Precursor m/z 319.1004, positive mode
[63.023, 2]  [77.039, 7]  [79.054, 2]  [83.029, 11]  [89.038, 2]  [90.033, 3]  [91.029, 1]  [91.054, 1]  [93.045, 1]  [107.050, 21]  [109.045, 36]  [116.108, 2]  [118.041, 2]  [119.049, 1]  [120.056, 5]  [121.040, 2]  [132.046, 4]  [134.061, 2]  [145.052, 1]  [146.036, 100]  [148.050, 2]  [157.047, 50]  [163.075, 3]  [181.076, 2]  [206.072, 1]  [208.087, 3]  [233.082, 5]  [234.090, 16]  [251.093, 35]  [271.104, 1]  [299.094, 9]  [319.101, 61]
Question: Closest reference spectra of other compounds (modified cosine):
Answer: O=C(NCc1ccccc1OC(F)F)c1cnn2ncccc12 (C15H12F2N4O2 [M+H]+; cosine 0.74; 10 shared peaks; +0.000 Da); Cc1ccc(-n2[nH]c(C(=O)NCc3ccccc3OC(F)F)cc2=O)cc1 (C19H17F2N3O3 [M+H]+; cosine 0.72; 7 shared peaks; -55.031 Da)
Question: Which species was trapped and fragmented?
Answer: [M+H]+
Question: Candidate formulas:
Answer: C15H12F2N4O2 (+0.9 ppm), C11H20F2O6S (-5.5 ppm), C9H17ClF2N4O4 (+7.8 ppm), C14H20Cl2N2O2 (+9.2 ppm); 69 CHNOPSFCl formulas within 10 ppm
Question: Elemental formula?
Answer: C15H12F2N4O2
Question: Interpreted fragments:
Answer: 251.093 C14H11N4O+, 157.047 C8H7F2O+, 109.045 C7H6F+
Question: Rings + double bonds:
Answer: 11
Question: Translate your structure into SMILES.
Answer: O=C(NCc1cccc(OC(F)F)c1)c1cnn2ncccc12
Question: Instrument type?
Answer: Bruker timsTOF Pro 2
Question: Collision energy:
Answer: stepped 20/40/60 eV
Question: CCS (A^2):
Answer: 174.2
